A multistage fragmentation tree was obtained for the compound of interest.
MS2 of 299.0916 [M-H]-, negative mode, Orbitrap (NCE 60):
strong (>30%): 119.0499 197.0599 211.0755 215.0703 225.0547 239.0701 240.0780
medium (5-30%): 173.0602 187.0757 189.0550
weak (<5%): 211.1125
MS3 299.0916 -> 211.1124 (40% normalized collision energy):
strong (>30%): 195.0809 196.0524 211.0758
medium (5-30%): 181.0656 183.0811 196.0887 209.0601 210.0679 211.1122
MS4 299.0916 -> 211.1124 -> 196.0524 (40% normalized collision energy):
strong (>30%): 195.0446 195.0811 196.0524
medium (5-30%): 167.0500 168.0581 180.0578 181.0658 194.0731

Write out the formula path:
C17H15O5- -(C2O4)-> C15H15O-
{"formula": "C17H16O5", "class": "Phenylpropanoids and polyketides / Depsides and depsidones", "smiles": "Cc1cc(O)c(C)c2c1Oc1c(C)c(O)cc(C)c1C(=O)O2"}
